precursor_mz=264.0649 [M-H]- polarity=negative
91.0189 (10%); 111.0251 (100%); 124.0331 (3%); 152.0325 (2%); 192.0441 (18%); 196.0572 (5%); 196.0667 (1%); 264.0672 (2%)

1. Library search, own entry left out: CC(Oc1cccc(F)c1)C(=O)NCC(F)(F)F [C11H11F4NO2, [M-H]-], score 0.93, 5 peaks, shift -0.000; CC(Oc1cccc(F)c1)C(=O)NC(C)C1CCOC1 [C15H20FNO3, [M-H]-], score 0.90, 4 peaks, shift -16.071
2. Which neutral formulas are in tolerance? C9H8FN7O2 (-0.7 ppm), C9H16FN3OS2 (+1.1 ppm), C11H11F4NO2 (-1.6 ppm), C14H13F2NS (-5.7 ppm), C9H11N7OS (-9.1 ppm); 28 CHNOPSFCl formulas within 10 ppm
3. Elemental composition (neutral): C11H11F4NO2
4. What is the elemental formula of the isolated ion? C11H10F4NO2-
5. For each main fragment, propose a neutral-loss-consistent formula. 196.0572 C10H8F2NO-, 111.0251 C6H4FO-, 91.0189 C6H3O-
6. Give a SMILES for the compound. CC(Oc1ccc(F)cc1)C(=O)NCC(F)(F)F
7. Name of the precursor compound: 2-(4-fluorophenoxy)-N-(2,2,2-trifluoroethyl)propanamide
8. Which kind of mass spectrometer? Bruker timsTOF Pro 2
9. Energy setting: stepped 20/40/60 eV
10. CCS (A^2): 161.4
